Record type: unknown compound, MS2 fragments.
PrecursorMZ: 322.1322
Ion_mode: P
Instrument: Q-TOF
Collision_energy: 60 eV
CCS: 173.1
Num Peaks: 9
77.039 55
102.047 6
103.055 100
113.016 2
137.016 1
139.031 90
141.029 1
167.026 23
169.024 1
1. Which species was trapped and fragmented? [M+H]+
2. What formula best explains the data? C16H20ClN3O2
3. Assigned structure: Cc1cc(C(=O)N2CCC3C(C2)NC(=O)N3C)c(C)cc1Cl
